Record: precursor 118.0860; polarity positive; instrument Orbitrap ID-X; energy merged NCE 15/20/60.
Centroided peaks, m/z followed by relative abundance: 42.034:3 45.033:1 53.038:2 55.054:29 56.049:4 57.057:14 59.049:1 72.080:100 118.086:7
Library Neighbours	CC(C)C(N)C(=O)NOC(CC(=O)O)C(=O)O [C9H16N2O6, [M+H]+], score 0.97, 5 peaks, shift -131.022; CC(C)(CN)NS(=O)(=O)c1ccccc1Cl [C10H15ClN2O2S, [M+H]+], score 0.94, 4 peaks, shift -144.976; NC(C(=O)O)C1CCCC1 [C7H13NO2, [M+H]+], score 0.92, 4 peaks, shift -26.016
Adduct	[M+H]+
Formula	C5H11NO2
Neutral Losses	CH2O2 (formic acid (or H2O + CO)) to 72.080
Np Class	Amino acids and Peptides; Small peptides; Aminoacids
Smiles	CC(C)C(N)C(=O)O
Name	L-valine
